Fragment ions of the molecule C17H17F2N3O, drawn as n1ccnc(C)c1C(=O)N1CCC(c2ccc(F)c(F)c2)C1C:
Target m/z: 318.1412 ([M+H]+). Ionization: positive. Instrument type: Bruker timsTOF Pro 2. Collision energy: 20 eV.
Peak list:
93.0452: 7; 121.0400: 16; 138.0667: 10; 150.0667: 51; 153.0517: 8; 181.0829: 100; 300.1315: 4; 318.1419: 47
CCS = 171.9
